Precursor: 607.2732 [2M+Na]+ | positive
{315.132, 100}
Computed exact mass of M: 292.1423. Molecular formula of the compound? C15H20N2O4. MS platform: Bruker timsTOF Pro 2. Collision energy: 40 eV. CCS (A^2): 235.8.
